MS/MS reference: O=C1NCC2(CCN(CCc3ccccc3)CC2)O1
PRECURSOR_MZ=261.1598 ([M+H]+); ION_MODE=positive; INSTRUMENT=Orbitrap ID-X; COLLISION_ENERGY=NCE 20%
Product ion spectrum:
[96.080,23] = C6H10N+,[105.069,168] = C8H9+,[261.160,1000] = C15H21N2O2+
